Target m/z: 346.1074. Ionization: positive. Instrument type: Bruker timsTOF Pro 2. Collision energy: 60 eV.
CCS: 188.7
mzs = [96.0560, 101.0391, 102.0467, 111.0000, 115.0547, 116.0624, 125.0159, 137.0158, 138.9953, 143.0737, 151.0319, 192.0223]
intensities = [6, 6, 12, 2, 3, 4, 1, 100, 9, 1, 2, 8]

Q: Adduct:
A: [M+H]+
Q: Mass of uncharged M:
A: 345.0993
Q: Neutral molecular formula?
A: C16H16ClN5O2
Q: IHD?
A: 11
Q: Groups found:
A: amide; benzene ring; aryl chloride
Q: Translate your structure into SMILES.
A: c1cc(Cl)ccc1-c1cnc(CCC(=O)NC(C)c2nc[nH]n2)o1
Q: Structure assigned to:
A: 3-[5-(4-chlorophenyl)-1,3-oxazol-2-yl]-N-[1-(1H-1,2,4-triazol-3-yl)ethyl]propanamide
